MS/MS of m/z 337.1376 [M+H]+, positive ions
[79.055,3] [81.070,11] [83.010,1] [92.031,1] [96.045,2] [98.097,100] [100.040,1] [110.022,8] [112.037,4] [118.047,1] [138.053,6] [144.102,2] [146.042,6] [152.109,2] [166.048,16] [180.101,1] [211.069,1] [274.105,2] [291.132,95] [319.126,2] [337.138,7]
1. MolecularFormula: C14H19F3N2O4
2. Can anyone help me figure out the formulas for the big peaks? 291.132 C13H18F3N2O2+; 166.048 C6H7F3NO+; 98.097 C6H12N+
3. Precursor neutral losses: CH2O2 (formic acid (or H2O + CO)) to 291.132
4. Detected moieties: carboxylic acid, amide, lactam, trifluoromethyl
5. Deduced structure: FC(F)(F)CN1CC(C(=O)NC2(C(=O)O)CCCCC2)CC1=O
6. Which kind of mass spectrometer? Bruker timsTOF Pro 2
7. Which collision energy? 20/40/60 eV combined
8. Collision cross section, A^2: 165.8
